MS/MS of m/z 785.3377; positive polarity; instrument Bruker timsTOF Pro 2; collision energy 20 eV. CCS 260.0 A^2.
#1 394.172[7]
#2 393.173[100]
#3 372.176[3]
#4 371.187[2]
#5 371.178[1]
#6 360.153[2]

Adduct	[2M+H]+
Neutral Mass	392.1649
Formula	C22H21FN4O2
Fragments	393.173 C22H22FN4O2+
